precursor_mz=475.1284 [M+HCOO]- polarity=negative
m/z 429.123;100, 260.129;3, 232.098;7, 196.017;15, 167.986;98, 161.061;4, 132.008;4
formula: C22H23ClN2O5
fragments: 429.123 C22H22ClN2O5-, 232.098 C13H14NO3-, 196.017 C9H7ClNO2-, 167.986 C7H3ClNO2-, 161.061 C10H9O2-, 132.008 C7H2NO2-
smiles: CCOc1cc2c(cc1CNC(=O)CCn1c(=O)oc3cc(Cl)ccc31)OC(C)C2
instrument: Bruker timsTOF Pro 2
collision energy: 20/40/60 eV combined
ccs: 204.6
